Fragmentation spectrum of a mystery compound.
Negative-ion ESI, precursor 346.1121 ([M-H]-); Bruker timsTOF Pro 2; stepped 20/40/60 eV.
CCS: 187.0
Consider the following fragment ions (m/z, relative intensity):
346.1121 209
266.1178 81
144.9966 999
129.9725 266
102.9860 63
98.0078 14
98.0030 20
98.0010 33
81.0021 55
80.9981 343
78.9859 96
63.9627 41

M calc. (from [M-H]-): 346.1121 + 1.0073 = 347.1194 Da
formula_candidates=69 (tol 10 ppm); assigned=C18H21NO4S; error=+0.7 ppm; rdbe=9
Major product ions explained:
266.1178 C17H16NO2-, loss of CH4O2S
144.9966 C5H5O3S-, loss of C13H15NO
129.9725 C4H2O3S-, loss of C14H18NO
102.9860 C3H3O2S-, loss of C15H17NO2
81.0021 CH5O2S-, loss of C17H15NO2
78.9859 CH3O2S-, loss of C17H17NO2
63.9627 O2S-, loss of C18H20NO2
Annotation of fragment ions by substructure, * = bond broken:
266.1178 *c1ccc(C(=O)NCC2(c3ccccc3)CC2(C)C)o1
144.9966 *c1ccc(S(C)(=O)=O)o1
129.9725 *c1ccc(S(*)(=O)=O)o1
81.0021 *S(C)(=O)=O
Assigned: N-[(2,2-dimethyl-1-phenylcyclopropyl)methyl]-5-methanesulfonylfuran-2-carboxamide / C18H21NO4S / CC1(C)CC1(CNC(=O)c1ccc(S(C)(=O)=O)o1)c1ccccc1
